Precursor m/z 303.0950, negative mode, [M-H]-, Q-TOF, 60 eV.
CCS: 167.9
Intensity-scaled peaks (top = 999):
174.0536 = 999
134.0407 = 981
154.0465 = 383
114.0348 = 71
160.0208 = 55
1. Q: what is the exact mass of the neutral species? 304.1035
2. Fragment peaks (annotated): 174.0536 C8H7F3N-, 160.0208 C9H3FNO-, 154.0465 C8H6F2N-, 134.0407 C8H5FN-, 114.0348 C8H4N-
3. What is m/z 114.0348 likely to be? C8H4N-
4. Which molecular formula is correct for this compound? C13H15F3N2O3
5. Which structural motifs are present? amide, alcohol, benzene ring, trifluoromethyl
6. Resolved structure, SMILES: CN(CCO)C(=O)C(=O)Nc1cccc(CC(F)(F)F)c1
